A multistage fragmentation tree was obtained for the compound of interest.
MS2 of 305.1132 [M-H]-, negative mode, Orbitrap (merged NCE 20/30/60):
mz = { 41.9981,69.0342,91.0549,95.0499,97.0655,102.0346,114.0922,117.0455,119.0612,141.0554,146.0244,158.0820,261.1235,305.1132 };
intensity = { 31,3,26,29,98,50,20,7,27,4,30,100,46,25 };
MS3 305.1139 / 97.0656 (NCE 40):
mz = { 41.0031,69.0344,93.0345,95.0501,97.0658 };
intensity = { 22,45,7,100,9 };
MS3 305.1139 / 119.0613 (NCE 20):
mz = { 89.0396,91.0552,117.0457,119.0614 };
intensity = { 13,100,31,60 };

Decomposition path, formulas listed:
C15H17N2O5-, minus C9H8N2O4 gives C6H9O-
C15H17N2O5-, minus C8H10O5 gives C7H7N2-
Formula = C15H18N2O5
Smiles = OC(=O)c1ccccc1C=NNC(=O)CCCCCC(=O)O
Name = IDE1
